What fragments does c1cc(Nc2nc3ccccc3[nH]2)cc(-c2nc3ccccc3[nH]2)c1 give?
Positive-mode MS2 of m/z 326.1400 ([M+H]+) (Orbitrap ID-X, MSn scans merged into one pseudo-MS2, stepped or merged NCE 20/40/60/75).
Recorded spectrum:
326.1399 999 C20H16N5+
193.0759 166 C13H9N2+
207.0791 137 C13H9N3+
208.0869 129 C13H10N3+
234.0901 83
93.0571 81 C6H7N+
92.0493 71 C6H6N+
65.0384 67
194.0838 59 C13H10N2+
192.0680 51 C13H8N2+
80.0492 47
206.0712 45 C13H8N3+
233.0823 44
181.0759 42
107.0601 40
285.1140 35
182.0838 28
133.0633 26 C7H7N3+
105.0445 26
132.0554 25 C7H6N3+
